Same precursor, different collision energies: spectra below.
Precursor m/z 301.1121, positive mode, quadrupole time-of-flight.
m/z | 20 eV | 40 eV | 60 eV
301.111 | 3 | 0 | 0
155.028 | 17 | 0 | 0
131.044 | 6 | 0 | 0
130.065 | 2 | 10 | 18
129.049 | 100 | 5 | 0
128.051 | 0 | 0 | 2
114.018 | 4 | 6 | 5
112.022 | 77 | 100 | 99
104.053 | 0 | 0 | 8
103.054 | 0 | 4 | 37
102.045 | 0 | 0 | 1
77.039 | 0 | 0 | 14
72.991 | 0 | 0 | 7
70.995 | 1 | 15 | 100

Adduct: [M+H]+
Fragments: 155.028 C6H7N2OS+, 130.065 C9H8N+, 129.049 C5H9N2S+, 112.022 C5H6NS+, 103.054 C8H7+, 77.039 C6H5+
Formula: C15H16N4OS
Name: 1-[1-(4-cyanophenyl)ethyl]-3-[(2-methyl-1,3-thiazol-4-yl)methyl]urea
Smiles: Cc1nc(CNC(=O)NC(C)c2ccc(C#N)cc2)cs1
